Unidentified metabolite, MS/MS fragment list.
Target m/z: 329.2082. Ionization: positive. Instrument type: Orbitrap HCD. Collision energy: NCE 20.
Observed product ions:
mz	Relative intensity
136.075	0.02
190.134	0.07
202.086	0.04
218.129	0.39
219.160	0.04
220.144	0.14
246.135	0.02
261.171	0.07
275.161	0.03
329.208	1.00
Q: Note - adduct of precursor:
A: [M+H]+
Q: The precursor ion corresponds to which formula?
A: C17H25N6O+
Q: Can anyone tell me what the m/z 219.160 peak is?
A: C12H19N4+
Q: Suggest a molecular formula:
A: C17H24N6O
Q: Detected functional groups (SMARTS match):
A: amide, aniline nitrogen, piperidine, pyrazole, pyrimidine
Q: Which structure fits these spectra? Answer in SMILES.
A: Cc1cc(C)nc(N2CCC(C(=O)NCCn3cccn3)CC2)n1
